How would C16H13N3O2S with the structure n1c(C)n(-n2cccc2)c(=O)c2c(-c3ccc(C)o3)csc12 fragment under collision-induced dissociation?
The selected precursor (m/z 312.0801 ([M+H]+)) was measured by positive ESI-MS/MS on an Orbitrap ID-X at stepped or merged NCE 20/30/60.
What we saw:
mass = [43.018, 67.042, 107.060, 149.029, 162.001, 174.037, 176.017, 177.024, 203.027, 205.019, 217.043, 229.043, 245.038, 246.045, 270.069, 284.085, 312.080]
height = [6, 6, 18, 11, 5, 10, 6, 7, 11, 28, 13, 9, 13, 51, 15, 5, 100]
